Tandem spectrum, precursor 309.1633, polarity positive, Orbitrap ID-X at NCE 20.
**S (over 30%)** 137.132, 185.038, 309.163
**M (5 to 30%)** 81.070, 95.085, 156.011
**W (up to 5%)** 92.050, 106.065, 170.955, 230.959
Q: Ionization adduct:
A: [M+H]+
Q: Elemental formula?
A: C16H24N2O2S
Q: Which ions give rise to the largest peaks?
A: 185.038 C7H9N2O2S+; 156.011 C6H6NO2S+; 137.132 C10H17+; 95.085 C7H11+; 92.050 C6H6N+; 81.070 C6H9+
Q: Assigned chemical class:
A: Benzenoids > Benzene and substituted derivatives > Benzenesulfonamides
Q: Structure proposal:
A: CC1(C)CC2CC(C)(CN2S(=O)(=O)c2cccc(N)c2)C1
